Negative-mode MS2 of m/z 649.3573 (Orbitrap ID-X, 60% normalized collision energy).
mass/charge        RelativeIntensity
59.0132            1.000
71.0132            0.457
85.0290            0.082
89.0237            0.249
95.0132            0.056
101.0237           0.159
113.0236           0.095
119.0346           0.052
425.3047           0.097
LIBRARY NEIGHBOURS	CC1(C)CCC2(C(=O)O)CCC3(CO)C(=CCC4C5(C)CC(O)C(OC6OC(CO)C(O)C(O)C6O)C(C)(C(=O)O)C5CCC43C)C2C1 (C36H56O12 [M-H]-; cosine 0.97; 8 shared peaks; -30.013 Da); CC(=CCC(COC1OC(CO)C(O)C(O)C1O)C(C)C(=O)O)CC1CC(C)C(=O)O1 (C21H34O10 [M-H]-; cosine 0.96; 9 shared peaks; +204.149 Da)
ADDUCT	[M-H]-
FORMULA	C35H54O11
RDBE	9
NAME	Fallaxsaponin A
SMILES	CC1(C)CCC2(C(=O)O)CCC3=C(CCC4C3(C)CCC3C4(C)CC(O)C(OC4OC(CO)C(O)C(O)C4O)C3(C)C(=O)O)C2C1
